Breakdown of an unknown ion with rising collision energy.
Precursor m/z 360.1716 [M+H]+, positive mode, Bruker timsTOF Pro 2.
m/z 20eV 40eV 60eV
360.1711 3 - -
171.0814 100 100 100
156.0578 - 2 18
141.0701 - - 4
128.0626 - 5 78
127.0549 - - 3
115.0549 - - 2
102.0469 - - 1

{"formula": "C22H21N3O2", "smiles": "COc1ccc2cc(CN(C)Cc3cc(=O)n4ccccc4n3)ccc2c1"}
